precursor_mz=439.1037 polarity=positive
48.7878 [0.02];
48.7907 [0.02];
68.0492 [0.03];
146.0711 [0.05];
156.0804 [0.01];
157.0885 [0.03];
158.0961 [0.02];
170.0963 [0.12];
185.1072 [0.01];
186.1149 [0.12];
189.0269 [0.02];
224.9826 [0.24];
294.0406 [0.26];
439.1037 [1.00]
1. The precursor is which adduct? [M+H]+
2. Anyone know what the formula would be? C19H17F3N4O3S
3. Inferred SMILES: O=S(=O)(c1ccc(OC(F)(F)F)cc1)N1CCC(n2cc(-c3ccccc3)nn2)C1
4. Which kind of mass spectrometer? Orbitrap ID-X
5. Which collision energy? NCE 20
